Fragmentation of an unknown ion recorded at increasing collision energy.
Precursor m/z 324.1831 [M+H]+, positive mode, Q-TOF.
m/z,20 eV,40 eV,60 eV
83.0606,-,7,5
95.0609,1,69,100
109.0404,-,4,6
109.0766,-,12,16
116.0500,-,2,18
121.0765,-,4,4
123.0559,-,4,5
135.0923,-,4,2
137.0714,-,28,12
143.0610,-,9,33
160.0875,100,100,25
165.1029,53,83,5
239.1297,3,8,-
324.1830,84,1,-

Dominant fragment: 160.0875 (C9H10N3+) at low energy, 95.0609 (C5H7N2+) at high energy.
Determine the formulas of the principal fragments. 165.1029 C9H13N2O+, 160.0875 C9H10N3+, 143.0610 C9H7N2+, 137.0714 C7H9N2O+, 116.0500 C8H6N+, 109.0766 C6H9N2+, 95.0609 C5H7N2+
Identify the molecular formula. C18H21N5O
Structure, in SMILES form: Cc1cccc2c(NC3CCCOC3c3cnn(C)c3)ncnc12
